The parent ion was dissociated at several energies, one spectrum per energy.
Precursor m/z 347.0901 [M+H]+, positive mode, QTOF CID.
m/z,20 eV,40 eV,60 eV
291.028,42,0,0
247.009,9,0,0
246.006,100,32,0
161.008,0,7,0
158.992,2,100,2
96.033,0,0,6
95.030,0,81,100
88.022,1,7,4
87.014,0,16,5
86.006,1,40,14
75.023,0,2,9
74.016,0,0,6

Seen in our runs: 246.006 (C9H9FNO2S2+) tops the low-energy scan, 95.030 (C6H4F+) tops the high-energy scan.
So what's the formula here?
C14H19FN2O3S2
Propose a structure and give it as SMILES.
CC(C)(C)NC(=O)C1CSCN1S(=O)(=O)c1cccc(F)c1
